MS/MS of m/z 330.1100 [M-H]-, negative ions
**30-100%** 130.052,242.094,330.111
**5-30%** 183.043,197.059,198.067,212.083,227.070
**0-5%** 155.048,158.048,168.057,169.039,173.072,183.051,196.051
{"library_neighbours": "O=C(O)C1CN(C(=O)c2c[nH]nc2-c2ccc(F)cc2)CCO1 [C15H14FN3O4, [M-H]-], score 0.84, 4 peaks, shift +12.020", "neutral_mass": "331.1168", "candidate_formulas": "C16H17N3O5 (+1.4 ppm), C15H22ClNO5 (-4.1 ppm), C11H18ClF4N5 (-4.3 ppm), C20H17N3S (+8.9 ppm); 56 CHNOPSFCl formulas within 10 ppm", "formula": "C16H17N3O5", "fragments": "242.094 C13H12N3O2-, 212.083 C12H10N3O-, 198.067 C11H8N3O-, 168.057 C10H6N3-, 130.052 C5H8NO3-", "groups": "carboxylic acid; amide; methoxy; benzene ring; morpholine; pyrazole", "smiles": "COc1ccc(-c2n[nH]cc2C(=O)N2CCOC(C(=O)O)C2)cc1", "instrument": "Bruker timsTOF Pro 2", "collision_energy": "20/40/60 eV combined", "ccs": "183.6"}
